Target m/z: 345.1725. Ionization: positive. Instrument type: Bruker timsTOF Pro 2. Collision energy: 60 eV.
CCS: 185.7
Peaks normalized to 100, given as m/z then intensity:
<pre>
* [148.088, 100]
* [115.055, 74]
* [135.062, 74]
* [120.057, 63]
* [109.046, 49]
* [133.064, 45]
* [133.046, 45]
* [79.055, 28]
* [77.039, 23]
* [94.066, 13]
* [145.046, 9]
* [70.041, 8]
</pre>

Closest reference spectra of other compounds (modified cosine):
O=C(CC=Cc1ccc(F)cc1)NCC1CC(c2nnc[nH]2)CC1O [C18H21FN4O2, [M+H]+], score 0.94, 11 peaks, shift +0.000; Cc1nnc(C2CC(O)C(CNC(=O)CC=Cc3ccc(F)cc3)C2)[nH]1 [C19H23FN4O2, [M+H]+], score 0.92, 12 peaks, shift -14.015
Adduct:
[M+H]+
Formula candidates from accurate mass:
C18H21FN4O2 (+1.1 ppm), C13H24F4N4S (-1.6 ppm), C10H25FN6O4S (+3.0 ppm), C13H28O10 (-8.8 ppm), C18H26F2O2S (+8.9 ppm); 52 CHNOPSFCl formulas within 10 ppm
Best-fit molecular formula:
C18H21FN4O2
Precursor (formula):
C18H22FN4O2+
Deduced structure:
c1nnc(C2CC(O)C(CNC(=O)CC=Cc3ccccc3F)C2)[nH]1
